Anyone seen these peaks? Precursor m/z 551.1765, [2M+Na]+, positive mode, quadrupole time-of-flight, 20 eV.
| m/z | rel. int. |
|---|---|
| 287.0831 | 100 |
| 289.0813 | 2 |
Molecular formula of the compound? C13H16N2O2S
